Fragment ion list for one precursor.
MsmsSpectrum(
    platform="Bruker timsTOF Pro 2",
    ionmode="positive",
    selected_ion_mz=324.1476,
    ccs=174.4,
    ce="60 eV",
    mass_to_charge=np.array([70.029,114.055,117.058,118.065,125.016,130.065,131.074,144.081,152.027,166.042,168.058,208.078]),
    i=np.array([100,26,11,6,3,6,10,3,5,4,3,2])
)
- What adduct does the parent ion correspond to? [M+H]+
- From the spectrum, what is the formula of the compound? C16H22ClN3O2
- Identified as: 4-[4-(3-chloro-2-methylphenyl)piperazine-1-carbonyl]morpholine
- Propose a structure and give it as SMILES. Cc1c(Cl)cccc1N1CCN(C(=O)N2CCOCC2)CC1
